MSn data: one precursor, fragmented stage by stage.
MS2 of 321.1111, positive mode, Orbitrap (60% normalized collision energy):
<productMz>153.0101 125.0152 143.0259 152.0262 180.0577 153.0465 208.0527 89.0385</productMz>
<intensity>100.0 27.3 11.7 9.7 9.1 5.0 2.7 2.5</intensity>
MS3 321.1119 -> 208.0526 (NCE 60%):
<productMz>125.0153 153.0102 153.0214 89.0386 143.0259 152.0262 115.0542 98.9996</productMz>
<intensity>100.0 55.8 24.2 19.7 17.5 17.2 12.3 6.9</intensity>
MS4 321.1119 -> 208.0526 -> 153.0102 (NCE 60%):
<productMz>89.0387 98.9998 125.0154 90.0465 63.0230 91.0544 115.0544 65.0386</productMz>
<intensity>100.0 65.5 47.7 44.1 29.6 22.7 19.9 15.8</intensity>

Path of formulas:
C15H18ClN4O2+ -(C4H7N3O)-> C11H11ClNO+ -(C3H5N)-> C8H6ClO+
{"adduct": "[M+H]+", "formula": "C15H17ClN4O2", "smiles": "Cc1cc(C(=O)NC(C)(Cn2cccn2)C(N)=O)ccc1Cl"}
